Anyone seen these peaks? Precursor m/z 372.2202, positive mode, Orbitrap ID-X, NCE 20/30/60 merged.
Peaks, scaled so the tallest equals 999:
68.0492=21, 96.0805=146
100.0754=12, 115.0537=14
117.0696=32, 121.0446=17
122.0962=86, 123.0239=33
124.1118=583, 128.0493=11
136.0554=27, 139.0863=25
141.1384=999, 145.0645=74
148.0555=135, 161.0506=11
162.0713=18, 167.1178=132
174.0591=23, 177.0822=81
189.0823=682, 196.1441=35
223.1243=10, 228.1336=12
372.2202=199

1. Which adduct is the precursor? [M+H]+
2. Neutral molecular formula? C20H26FN5O
3. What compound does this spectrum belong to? 3-{[1-(4-fluorophenyl)-3-methyl-1H-pyrazol-4-yl]methyl}-1-(octahydroindolizin-1-yl)urea
4. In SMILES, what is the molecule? Cc1nn(-c2ccc(F)cc2)cc1CNC(=O)NC1CCN2CCCCC12
